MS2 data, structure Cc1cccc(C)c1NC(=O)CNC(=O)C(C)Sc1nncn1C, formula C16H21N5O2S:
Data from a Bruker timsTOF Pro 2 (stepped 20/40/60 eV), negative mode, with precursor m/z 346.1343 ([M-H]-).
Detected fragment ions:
82.0414/19
86.9915/2
114.0137/100
116.0181/6
120.0826/16
159.0930/5
175.0878/10
177.1038/20
203.0829/4
208.0804/32
229.0986/13
231.1140/4
258.1364/21
263.0861/62
265.1011/2
346.1344/14
Ion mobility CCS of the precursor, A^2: 181.1
